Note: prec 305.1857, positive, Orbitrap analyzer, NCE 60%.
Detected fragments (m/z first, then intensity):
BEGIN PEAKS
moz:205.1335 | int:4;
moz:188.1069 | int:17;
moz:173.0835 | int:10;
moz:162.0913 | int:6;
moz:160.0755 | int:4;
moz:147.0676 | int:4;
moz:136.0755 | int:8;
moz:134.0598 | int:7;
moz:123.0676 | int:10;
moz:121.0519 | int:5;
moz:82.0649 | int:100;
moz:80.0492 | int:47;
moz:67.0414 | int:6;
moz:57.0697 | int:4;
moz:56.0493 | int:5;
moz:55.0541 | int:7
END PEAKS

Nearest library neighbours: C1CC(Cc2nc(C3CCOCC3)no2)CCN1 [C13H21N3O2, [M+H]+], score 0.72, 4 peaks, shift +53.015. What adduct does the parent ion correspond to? [M+H]+. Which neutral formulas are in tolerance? C15H26F2N2S (-0.2 ppm), C17H24N2O3 (-0.9 ppm), C14H25FN2O4 (-4.6 ppm), C17H27ClF2 (+4.9 ppm); 9 CHNOPSFCl formulas within 5 ppm. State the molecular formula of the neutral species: C17H24N2O3. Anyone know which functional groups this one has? methoxy; aniline nitrogen; carbamate; benzene ring; piperazine; pyrrolidine. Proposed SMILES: COc1ccccc1N1CC2CC1CN2C(=O)OC(C)(C)C.
